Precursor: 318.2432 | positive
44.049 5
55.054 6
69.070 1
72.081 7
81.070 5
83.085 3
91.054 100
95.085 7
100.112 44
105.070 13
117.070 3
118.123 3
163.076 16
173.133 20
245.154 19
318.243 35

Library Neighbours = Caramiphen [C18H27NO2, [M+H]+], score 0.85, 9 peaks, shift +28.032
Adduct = [M+H]+
Formula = C20H31NO2
Precursor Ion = C20H32NO2+
Fragments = 173.133 C13H17+; 100.112 C6H14N+; 91.054 C7H7+
Diagnostic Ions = 91.054 = benzyl/tropylium
Class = Benzene and substituted derivatives
Smiles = CCN(CC)CCOC(=O)C(c1ccccc1)C1CCCCC1
Name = drofenine
Instrument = Orbitrap ID-X
Collision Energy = stepped or merged NCE 20/30/60
